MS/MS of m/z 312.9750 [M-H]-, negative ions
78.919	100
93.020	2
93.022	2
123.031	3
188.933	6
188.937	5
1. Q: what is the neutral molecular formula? C10H8BrFN4O2
2. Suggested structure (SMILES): O=C(COc1ccc(Br)cc1F)Nc1nnc[nH]1
3. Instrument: Bruker timsTOF Pro 2
4. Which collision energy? 60 eV
5. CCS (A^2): 158.7
